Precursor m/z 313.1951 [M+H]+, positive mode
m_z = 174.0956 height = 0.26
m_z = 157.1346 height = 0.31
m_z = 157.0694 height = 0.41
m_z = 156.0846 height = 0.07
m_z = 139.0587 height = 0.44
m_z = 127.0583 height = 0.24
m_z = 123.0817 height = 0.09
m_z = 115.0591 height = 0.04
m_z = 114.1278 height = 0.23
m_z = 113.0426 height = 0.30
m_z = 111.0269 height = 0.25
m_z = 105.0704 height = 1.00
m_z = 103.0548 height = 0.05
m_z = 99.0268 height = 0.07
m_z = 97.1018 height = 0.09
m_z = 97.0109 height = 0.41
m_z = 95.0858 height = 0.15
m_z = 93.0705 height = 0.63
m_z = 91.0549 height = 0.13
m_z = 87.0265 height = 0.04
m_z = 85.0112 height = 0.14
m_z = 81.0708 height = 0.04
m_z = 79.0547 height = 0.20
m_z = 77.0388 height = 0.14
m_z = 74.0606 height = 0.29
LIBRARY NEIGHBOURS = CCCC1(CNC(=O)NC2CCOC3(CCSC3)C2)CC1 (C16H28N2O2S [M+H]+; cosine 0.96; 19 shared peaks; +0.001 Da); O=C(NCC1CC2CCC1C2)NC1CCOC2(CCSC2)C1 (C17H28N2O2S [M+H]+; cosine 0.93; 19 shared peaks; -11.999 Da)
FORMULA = C16H28N2O2S
PRECURSOR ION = C16H29N2O2S+
FRAGMENTS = 139.0587 C8H11S+; 105.0704 C8H9+; 93.0705 C7H9+
GROUPS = urea; thioether
SMILES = CCC1(CNC(=O)NC2CCOC3(CCSC3)C2)CCC1
NAME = 3-[(1-ethylcyclobutyl)methyl]-1-{6-oxa-2-thiaspiro[4.5]decan-9-yl}urea
INSTRUMENT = Bruker timsTOF Pro 2
COLLISION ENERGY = 40 eV
CCS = 179.2
